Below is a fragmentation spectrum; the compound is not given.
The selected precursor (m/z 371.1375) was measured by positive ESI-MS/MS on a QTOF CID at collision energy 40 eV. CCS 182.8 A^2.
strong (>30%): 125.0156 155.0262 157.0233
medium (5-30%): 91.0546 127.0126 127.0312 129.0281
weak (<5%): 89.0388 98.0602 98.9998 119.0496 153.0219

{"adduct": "[M+H]+", "formula": "C17H23ClN2O5", "smiles": "COc1ccc(Cl)cc1CN1CCOC(CN(CC(=O)O)C(C)=O)C1", "name": "2-[N-({4-[(5-chloro-2-methoxyphenyl)methyl]morpholin-2-yl}methyl)acetamido]acetic acid"}
